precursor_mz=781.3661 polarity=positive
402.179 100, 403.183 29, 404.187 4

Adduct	[2M+Na]+
Neutral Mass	379.1896
Formula	C22H25N3O3
Instrument	Bruker timsTOF Pro 2
Collision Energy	20/40/60 eV combined
Ccs	270.9
